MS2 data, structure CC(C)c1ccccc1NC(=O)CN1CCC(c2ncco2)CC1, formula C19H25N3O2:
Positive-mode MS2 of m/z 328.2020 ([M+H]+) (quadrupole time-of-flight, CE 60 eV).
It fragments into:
<moz>165.1026 136.0759 122.0602 110.0604 96.0812 94.0655 93.0575 81.0578 80.0501 78.0342 67.0546</moz>
<height>6.8 4.2 100.0 5.3 66.7 18.0 4.3 4.2 2.8 3.0 2.3</height>
